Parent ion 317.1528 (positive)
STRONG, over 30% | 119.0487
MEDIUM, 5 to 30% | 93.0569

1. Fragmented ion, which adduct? [M]+
2. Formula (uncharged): C20H19N3O
3. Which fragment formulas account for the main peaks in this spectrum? 119.0487 C8H7O+, 93.0569 C6H7N+
4. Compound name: 3-Methyl-N-(4-((pyridin-3-ylmethyl)amino)phenyl)benzamide
5. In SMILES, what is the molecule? Cc1cccc(C(=O)Nc2ccc(NCc3cccnc3)cc2)c1
6. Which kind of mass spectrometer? Orbitrap ID-X
7. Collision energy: NCE 45
